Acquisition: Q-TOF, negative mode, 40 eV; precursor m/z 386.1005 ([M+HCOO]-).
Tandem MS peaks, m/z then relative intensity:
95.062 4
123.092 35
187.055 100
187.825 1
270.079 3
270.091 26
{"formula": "C12H18F3N3O3S", "name": "1-[(1-ethyl-3,5-dimethyl-1H-pyrazol-4-yl)sulfonyl]-3-(trifluoromethyl)pyrrolidin-3-ol", "smiles": "CCn1nc(C)c(S(=O)(=O)N2CCC(O)(C(F)(F)F)C2)c1C"}
